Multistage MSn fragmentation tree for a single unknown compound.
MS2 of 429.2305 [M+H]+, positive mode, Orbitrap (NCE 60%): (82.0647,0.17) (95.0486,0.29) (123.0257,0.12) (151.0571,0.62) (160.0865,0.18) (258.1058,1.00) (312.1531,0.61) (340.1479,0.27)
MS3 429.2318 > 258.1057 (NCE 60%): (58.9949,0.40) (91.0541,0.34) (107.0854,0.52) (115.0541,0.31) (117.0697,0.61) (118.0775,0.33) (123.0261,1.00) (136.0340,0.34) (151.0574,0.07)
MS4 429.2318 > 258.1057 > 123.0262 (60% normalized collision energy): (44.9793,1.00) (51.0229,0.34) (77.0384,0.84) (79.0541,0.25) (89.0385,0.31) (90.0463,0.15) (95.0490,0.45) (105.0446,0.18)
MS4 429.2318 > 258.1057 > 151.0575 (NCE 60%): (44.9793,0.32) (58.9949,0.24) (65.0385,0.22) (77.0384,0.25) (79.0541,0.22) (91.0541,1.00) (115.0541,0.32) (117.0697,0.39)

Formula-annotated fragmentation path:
C23H33N4O2S+ -(C9H17NO2)-> C14H16N3S+ -(C5H5N3)-> C9H11S+
{"formula": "C23H32N4O2S", "smiles": "COCCCNC(=O)C1CCN(c2ccc(Sc3ccc(C(C)C)cc3)nn2)CC1", "name": "N-(3-METHOXYPROPYL)-1-(6-{[4-(PROPAN-2-YL)PHENYL]SULFANYL}PYRIDAZIN-3-YL)PIPERIDINE-4-CARBOXAMIDE"}
